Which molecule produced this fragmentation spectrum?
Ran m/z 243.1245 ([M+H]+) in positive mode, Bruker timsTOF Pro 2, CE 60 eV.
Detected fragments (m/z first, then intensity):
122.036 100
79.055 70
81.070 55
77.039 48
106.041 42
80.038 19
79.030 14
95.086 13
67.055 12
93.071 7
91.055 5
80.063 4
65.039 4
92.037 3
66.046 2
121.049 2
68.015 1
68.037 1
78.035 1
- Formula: C13H14N4O
- Can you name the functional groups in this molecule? pyrimidine
- Inferred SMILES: c1cc(-c2noc(CC3CCC4CC34)n2)ncn1
- Proposed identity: 4-[5-({bicyclo[3.1.0]hexan-2-yl}methyl)-1,2,4-oxadiazol-3-yl]pyrimidine
